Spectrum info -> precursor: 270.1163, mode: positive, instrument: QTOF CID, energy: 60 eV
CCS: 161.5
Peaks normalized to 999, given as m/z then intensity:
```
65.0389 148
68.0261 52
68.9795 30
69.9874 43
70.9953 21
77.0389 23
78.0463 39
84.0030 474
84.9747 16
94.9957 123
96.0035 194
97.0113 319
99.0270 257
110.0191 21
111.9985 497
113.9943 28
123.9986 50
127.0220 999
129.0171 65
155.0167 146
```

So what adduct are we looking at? [M+H]+. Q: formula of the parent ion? C13H20NO3S+. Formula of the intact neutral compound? C13H19NO3S. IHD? 5. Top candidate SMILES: COCC1CCCN1Cc1ccc(C(=O)OC)s1.
